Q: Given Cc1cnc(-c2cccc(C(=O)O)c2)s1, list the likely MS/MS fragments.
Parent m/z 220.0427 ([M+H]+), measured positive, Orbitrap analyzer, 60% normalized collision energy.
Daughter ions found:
44.9791 (100)
73.0103 (86)
174.0373 (15) (C10H8NS+)
173.0294 (7) (C10H7NS+)
104.0492 (6)
147.0261 (5)
148.0392 (3)
121.0104 (3)
58.9947 (3)
79.0209 (3)
165.0006 (3)
130.0649 (2)
202.0322 (2) (C11H8NOS+)
176.0529 (2) (C10H10NS+)
72.0025 (2)
